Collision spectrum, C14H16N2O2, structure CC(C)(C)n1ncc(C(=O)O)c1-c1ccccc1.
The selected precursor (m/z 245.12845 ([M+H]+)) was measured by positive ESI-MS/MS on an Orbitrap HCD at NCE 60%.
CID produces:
strong (>30%): 144.04430 171.05539 [C10H7N2O+]
medium (5-30%): 57.06962 [C4H9+] 95.04890 115.05406 116.04927 130.02855 [C8H4NO+]
weak (<5%): 134.05989 [C8H8NO+]
